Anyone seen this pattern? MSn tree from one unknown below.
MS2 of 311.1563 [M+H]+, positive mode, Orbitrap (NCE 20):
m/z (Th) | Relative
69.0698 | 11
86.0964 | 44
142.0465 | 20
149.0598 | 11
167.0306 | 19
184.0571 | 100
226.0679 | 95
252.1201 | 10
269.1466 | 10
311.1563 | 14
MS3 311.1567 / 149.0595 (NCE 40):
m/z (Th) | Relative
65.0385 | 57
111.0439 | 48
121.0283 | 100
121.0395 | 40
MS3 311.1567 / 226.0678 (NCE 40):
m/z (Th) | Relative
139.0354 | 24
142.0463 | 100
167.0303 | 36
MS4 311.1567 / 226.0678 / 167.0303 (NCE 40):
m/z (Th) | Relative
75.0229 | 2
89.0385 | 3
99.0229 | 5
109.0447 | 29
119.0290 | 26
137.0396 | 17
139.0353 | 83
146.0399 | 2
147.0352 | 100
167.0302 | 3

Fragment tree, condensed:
C16H21F2N2O2+, minus C5H11N gives C11H10F2NO2+, minus C2H5NO gives C9H5F2O+
Question: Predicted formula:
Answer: C16H20F2N2O2
Question: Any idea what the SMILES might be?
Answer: C(C)(=O)NC(CC(=O)NC1CCCC1)c1c(F)cccc1F
Question: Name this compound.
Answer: N-cyclopentyl-3-(2,6-difluorophenyl)-3-acetamidopropanamide
